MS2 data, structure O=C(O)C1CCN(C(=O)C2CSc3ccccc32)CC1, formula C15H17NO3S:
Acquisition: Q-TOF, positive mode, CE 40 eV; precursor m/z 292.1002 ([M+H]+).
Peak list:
84.081 42 C5H10N+
91.055 168 C7H7+
112.076 98 C6H10NO+
130.087 64 C6H12NO2+
135.027 999 C8H7S+
CCS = 163.9
